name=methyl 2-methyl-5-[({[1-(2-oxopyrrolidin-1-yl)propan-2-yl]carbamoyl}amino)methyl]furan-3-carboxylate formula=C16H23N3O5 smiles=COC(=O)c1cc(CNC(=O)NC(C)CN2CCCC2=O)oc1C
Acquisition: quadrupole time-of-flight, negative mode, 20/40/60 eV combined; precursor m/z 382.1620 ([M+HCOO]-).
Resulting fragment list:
strong (>30%): 336.156 [C16H22N3O5-] 168.067 [C8H10NO3-] 136.040 [C7H6NO2-]
medium (5-30%): 94.030 [C5H4NO-]
weak (<5%): 156.068 [C7H10NO3-]
Ion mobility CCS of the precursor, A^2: 194.5
